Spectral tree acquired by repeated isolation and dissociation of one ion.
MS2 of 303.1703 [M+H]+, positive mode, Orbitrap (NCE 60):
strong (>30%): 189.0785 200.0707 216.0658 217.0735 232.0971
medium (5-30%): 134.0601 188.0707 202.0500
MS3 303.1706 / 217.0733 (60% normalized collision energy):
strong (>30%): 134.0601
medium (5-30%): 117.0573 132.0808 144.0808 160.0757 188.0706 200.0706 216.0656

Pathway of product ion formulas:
C17H23N2O3+, minus C5H12N gives C12H11NO3+
Give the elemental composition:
C17H22N2O3
What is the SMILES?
COc1ccc(OC)c2c(=O)c(CN3CCCC3)c(C)[nH]c12
